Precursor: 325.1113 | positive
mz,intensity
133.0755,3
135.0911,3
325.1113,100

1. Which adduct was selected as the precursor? [M+H]+
2. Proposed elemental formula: C17H16N4OS
3. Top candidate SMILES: C1(c2nc(C)cc(C(=O)Nc3nc4c(C)cccc4s3)n2)CC1
4. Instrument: Orbitrap ID-X
5. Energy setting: NCE 20
